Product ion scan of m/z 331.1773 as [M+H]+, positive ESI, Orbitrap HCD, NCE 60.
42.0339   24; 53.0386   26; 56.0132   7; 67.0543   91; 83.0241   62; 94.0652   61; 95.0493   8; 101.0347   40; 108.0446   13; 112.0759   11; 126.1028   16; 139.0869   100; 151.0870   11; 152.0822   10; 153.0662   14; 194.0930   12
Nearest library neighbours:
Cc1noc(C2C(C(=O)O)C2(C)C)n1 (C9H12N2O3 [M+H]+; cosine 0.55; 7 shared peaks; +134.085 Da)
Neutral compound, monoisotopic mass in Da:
330.1692
Give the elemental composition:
C17H22N4O3
What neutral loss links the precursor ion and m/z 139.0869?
C10H12N2O2
Structure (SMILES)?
CCOc1ccc(NC(=O)N2CCCC(c3nnc(C)o3)C2)cc1
